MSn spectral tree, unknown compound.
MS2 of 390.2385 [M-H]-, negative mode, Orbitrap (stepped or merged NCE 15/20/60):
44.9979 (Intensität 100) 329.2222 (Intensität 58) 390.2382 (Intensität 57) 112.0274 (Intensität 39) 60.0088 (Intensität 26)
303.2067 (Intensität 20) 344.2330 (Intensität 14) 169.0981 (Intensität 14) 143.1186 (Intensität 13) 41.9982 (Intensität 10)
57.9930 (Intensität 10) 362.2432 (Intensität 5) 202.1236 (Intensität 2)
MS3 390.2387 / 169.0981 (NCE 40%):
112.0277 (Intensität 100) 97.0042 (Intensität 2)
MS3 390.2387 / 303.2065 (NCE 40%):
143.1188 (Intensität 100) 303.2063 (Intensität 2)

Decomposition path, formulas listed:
C21H32N3O4-, minus C13H19NO2 gives C8H13N2O2-
C21H32N3O4-, minus C3H5NO2 gives C18H27N2O2-
formula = C21H33N3O4
smiles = CNC(=O)C(NC(=O)C(CCCc1ccccc1)C(C)N(O)C=O)C(C)(C)C
